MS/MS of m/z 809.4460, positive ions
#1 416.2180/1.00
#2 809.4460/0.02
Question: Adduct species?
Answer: [2M+Na]+
Question: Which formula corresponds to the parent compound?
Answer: C21H27N7O
Question: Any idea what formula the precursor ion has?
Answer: C42H54N14NaO2+
Question: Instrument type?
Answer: Bruker timsTOF Pro 2
Question: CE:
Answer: 20 eV
Question: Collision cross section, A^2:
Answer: 276.8
